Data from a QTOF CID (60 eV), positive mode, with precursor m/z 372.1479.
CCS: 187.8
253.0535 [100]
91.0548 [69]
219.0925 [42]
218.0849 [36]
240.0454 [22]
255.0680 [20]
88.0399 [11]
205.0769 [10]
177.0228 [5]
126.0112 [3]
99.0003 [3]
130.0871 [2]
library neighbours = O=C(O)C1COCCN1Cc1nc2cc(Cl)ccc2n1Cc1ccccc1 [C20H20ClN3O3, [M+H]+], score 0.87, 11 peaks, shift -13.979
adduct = [M+H]+
formula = C20H22ClN3O2
smiles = CC(C)N(CC(=O)O)Cc1nc2cc(Cl)ccc2n1Cc1ccccc1
